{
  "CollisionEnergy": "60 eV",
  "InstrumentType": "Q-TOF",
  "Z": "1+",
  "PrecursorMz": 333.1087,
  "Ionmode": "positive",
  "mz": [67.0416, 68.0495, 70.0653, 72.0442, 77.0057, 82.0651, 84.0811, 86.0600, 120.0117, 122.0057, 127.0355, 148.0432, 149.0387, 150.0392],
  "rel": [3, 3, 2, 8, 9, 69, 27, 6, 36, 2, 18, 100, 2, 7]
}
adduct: [M+H]+
neutral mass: 332.1006
formula: C14H18F2N2O3S
groups: amide, tertiary amine, benzene ring, aryl fluoride
smiles: CN1CCS(=O)(=O)CC1CC(=O)NCc1cc(F)ccc1F
